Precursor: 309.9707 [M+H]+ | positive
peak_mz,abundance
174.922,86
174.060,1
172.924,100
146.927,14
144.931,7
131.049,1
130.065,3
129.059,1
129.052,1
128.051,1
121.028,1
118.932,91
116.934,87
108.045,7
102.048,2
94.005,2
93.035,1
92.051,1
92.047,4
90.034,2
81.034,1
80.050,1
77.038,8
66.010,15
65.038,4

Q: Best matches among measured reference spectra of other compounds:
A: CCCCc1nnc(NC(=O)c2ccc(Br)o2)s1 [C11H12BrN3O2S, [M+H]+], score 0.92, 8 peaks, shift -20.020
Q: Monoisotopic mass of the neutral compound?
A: 308.9637
Q: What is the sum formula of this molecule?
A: C12H8BrNO4
Q: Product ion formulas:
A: 172.924 C5H2BrO2+; 144.931 C4H2BrO+; 116.934 C3H2Br+; 77.038 C6H5+; 66.010 C4H2O+
Q: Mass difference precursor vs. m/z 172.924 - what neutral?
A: C7H7NO2
Q: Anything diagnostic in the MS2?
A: 77.038 = phenyl
Q: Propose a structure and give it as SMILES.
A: O=C(O)c1ccc(NC(=O)c2ccc(Br)o2)cc1
Q: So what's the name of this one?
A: 4-(5-bromofuran-2-amido)benzoic acid
Q: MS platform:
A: Bruker timsTOF Pro 2
Q: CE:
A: 60 eV
Q: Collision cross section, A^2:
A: 161.8
